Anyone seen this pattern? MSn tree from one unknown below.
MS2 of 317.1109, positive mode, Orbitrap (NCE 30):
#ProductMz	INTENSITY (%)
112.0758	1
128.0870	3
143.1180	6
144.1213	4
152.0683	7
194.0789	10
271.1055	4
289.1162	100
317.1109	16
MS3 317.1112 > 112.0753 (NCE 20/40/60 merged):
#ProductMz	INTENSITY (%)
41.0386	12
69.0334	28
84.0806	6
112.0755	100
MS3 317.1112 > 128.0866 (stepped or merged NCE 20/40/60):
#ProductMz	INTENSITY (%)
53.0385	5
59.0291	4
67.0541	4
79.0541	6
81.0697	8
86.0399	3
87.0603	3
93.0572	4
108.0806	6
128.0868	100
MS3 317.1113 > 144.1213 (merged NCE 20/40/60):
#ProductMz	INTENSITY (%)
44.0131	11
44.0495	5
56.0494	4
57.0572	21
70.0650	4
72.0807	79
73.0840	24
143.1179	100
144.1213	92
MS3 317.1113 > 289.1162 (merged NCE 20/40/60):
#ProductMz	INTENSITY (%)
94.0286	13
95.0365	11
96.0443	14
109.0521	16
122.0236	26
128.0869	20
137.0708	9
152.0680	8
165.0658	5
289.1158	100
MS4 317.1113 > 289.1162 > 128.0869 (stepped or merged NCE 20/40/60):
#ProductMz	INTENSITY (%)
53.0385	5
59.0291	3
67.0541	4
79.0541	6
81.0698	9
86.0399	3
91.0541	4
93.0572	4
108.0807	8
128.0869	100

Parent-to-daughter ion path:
C14H16F3N2O3+ -(C8H6F3NO2)-> C6H10NO+
C14H16F3N2O3+ -(C7H5F2NO3)-> C7H11FN+
C14H16F3N2O3+ -(CO)-> C13H16F3N2O2+ -(C6H5F2NO2)-> C7H11FN+
adduct: [M+H]+
formula: C14H15F3N2O3
smiles: CC1(C)C(C(F)(F)F)CCN1C(=O)c1ccnc(C(=O)O)c1
